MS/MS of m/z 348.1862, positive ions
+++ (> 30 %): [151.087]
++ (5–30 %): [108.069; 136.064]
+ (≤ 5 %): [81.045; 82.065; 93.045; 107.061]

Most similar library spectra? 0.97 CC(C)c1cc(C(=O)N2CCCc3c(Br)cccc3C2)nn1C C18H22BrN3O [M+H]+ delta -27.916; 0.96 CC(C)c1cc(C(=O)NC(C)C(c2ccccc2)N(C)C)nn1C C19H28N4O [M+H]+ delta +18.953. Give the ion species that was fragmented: [M+H]+. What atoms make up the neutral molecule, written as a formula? C17H25N5OS. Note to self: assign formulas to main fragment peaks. 151.087 C8H11N2O+, 108.069 C6H8N2+, 81.045 C4H5N2+. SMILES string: CC(C)c1cc(C(=O)Nc2nnc(CC3CCCCC3)s2)nn1C. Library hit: N-[5-(cyclohexylmethyl)-1,3,4-thiadiazol-2-yl]-1-methyl-5-(propan-2-yl)-1H-pyrazole-3-carboxamide. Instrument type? Bruker timsTOF Pro 2. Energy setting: 60 eV. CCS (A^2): 194.3.
